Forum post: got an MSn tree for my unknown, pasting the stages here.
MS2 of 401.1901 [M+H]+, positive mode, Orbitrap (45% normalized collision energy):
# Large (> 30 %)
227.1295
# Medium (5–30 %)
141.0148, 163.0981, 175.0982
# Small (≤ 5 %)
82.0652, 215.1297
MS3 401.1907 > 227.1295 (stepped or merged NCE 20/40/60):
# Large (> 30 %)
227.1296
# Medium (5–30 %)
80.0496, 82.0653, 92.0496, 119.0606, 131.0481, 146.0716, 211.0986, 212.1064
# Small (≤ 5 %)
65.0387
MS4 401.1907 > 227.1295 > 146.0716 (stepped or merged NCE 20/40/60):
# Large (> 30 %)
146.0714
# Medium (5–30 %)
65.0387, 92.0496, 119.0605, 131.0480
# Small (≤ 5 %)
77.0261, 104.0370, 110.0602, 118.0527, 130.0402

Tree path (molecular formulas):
C20H23F2N6O+ -(C7H8F2N2O)-> C13H15N4+ -(C5H7N)-> C8H8N3+
formula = C20H22F2N6O
class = Benzene and substituted derivatives / Benzoic acids and derivatives
smiles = CCc1c[nH]c2ncnc(N3CCC(N)(CNC(=O)c4ccc(F)cc4F)C3)c12
